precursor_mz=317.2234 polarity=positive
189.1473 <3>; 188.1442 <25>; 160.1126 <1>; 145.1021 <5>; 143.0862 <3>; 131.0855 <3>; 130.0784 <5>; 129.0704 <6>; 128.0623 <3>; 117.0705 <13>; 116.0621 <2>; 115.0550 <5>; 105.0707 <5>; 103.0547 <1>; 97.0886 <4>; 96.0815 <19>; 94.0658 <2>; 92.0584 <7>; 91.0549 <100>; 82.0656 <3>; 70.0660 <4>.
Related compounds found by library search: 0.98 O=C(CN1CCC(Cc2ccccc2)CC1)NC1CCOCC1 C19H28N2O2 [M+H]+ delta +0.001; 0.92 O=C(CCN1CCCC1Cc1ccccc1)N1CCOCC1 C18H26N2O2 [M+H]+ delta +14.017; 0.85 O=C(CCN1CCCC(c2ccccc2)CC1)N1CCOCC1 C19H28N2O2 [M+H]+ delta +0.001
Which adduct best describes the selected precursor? [M+H]+
Exact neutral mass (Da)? 316.2151
From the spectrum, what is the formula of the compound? C19H28N2O2
Molecular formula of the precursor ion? C19H29N2O2+
Fragment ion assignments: 188.1442 C13H18N+, 96.0815 C6H10N+, 91.0549 C7H7+
Predicted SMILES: O=C(CN1CCC(Cc2ccccc2)CC1)NCC1CCCO1
Instrument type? Bruker timsTOF Pro 2
Which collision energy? 60 eV
Collision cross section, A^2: 187.3
